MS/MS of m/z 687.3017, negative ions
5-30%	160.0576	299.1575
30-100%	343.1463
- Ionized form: [2M-H]-
- Elemental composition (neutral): C19H21FN2O3
- Interpreted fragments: 343.1463 C19H20FN2O3-
- Rings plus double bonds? 10
- Instrument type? Bruker timsTOF Pro 2
- Energy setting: 20/40/60 eV combined
- CCS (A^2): 246.3
